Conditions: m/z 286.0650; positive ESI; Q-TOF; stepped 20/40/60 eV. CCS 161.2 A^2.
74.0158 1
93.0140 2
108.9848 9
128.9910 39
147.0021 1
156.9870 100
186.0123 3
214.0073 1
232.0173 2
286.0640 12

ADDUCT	[M+H]+
CANDIDATE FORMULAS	C14H8F5N (+0.1 ppm), C13H13ClFNO3 (+3.2 ppm), C7H14ClFN5O2P (+6.9 ppm); 41 CHNOPSFCl formulas within 10 ppm
FORMULA	C13H13ClFNO3
FRAGMENTS	156.9870 C7H3ClFO+, 128.9910 C6H3ClF+
GROUPS	carboxylic acid, amide, benzene ring, aryl fluoride, aryl chloride
NAME	2-[1-(4-chloro-3-fluorophenyl)-N-(cyclopropylmethyl)formamido]acetic acid
SMILES	O=C(O)CN(CC1CC1)C(=O)c1ccc(Cl)c(F)c1
